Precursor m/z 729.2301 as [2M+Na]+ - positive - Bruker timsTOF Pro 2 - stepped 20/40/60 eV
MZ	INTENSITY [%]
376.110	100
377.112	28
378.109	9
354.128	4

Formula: C19H19N3O2S
